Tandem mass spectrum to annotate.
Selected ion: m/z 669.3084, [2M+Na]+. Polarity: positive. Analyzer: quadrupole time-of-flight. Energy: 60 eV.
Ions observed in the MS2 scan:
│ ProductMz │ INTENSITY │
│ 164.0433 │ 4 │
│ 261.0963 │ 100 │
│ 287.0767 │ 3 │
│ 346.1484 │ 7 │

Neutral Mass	323.1594
Precursor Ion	C28H42N10NaO8+
Fragments	346.1484 C14H21N5NaO4+, 261.0963 C10H14N4NaO3+, 164.0433 C5H7N3NaO2+
Formula	C14H21N5O4
Rdbe	7
Groups	carboxylic acid, amide, urea, pyrrolidine, pyrazole
Smiles	OC(=O)Cn1ccc(NC(=O)C2CCCN2C(=O)NC(C)C)n1
